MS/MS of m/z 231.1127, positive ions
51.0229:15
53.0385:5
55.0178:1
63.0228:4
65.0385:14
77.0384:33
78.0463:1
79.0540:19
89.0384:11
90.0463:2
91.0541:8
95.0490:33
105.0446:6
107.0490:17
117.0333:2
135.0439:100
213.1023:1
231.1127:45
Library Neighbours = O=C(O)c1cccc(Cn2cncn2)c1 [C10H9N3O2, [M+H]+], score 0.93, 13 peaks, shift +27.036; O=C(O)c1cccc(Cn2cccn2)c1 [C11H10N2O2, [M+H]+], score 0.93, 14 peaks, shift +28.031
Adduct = [M+H]+
Candidate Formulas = C13H14N2O2 (-0.5 ppm), C8H15ClN6 (+3.3 ppm), C8H17F3N2S (-4.5 ppm); 6 CHNOPSFCl formulas within 5 ppm
Formula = C13H14N2O2
Precursor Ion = C13H15N2O2+
Groups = carboxylic acid; benzene ring; pyrazole
Smiles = Cc1cc(C)n(Cc2cccc(C(=O)O)c2)n1
Instrument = Orbitrap ID-X, MSn scans merged into one pseudo-MS2
Collision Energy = merged NCE 20/30/40/60
